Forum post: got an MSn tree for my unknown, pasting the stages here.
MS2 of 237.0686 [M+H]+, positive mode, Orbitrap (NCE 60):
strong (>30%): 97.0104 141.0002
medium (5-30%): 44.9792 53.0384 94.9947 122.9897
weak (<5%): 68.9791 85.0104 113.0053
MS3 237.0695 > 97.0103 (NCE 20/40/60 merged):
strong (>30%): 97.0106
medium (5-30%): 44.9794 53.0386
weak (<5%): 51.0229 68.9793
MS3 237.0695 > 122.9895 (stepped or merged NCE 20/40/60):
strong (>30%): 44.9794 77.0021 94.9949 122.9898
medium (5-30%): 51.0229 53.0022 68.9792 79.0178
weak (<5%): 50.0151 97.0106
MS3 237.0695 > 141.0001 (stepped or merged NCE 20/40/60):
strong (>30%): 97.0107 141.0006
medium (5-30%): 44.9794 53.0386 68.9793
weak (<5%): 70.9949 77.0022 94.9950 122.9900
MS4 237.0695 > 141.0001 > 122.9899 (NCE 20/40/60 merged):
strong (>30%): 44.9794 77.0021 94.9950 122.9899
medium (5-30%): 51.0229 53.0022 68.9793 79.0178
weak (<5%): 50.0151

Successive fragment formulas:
C11H13N2O2S+ -(C6H8N2O2)-> C5H5S+
C11H13N2O2S+ -(C5H10N2O)-> C6H3OS+
C11H13N2O2S+ -(C5H8N2)-> C6H5O2S+ -(H2O)-> C6H3OS+
Q: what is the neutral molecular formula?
C11H12N2O2S
What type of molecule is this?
Thiophenes / Thiophene carboxylic acids and derivatives
Molecular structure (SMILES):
Cc1cc(C)n(Cc2csc(C(=O)O)c2)n1
